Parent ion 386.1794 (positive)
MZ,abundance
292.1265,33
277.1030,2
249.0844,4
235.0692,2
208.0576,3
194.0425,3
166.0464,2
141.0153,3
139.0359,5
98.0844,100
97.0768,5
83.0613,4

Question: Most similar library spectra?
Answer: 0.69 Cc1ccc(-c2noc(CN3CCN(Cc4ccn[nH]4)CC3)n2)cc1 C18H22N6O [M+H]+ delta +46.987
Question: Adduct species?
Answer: [M+H]+
Question: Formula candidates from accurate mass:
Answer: C20H21F2N5O (+1.8 ppm), C13H24N9O3P (-4.8 ppm), C17H27F4NO2S (+5.9 ppm), C14H28FN3O6S (+10.0 ppm); 76 CHNOPSFCl formulas within 10 ppm
Question: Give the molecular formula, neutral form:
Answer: C20H21F2N5O
Question: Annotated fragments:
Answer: 292.1265 C15H16F2N3O+; 98.0844 C5H10N2+; 97.0768 C5H9N2+
Question: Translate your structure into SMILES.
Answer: Fc1ccc(-c2nc(CN3CCN(CCc4cnccn4)CC3)co2)cc1F
Question: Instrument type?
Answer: Bruker timsTOF Pro 2
Question: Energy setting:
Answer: 40 eV
Question: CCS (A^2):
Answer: 192.5
